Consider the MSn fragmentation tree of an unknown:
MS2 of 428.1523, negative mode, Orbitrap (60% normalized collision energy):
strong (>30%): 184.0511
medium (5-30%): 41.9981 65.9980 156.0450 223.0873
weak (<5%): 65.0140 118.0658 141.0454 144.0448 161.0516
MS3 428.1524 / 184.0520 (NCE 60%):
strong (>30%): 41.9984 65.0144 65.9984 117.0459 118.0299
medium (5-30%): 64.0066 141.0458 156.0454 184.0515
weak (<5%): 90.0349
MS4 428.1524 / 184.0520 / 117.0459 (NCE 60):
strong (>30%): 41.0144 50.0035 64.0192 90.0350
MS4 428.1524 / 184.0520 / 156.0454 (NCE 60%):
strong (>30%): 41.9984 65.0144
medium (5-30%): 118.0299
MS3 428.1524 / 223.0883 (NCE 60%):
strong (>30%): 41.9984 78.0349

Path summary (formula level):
C24H19FN5O2-, minus C14H13FN2O gives C10H6N3O-, minus N2 gives C10H6NO-
{"adduct": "[M-H]-", "formula": "C24H20FN5O2", "smiles": "CC(NC(=O)c1cn[nH]c1-c1ccccc1F)c1ccc(NC(=O)c2ccncc2)cc1"}
